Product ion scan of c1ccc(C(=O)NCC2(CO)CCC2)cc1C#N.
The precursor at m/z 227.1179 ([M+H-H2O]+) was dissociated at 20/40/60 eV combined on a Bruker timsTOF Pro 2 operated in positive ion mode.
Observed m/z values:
74.0155/3% C6H2+; 75.0236/11% C6H3+; 76.0191/3%; 77.0398/4% C6H5+; 79.0550/11% C6H7+; 81.0707/28% C6H9+; 102.0342/51% C7H4N+; 120.0459/4% C7H6NO+; 130.0292/100% C8H4NO+; 147.0555/12% C8H7N2O+; 159.0560/9% C9H7N2O+; 227.1184/17% C14H15N2O+
